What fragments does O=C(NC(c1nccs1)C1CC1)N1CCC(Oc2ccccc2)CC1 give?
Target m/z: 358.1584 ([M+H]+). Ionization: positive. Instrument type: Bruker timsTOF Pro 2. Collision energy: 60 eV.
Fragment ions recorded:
tall:
123.0142 [C6H5NS+] 136.0219 [C7H6NS+] 138.0377 [C7H8NS+]
medium:
77.0392 [C6H5+] 84.0815 [C5H10N+] 98.0062 [C4H4NS+] 105.0578 107.0500 [C7H7O+]
CCS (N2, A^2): 190.5
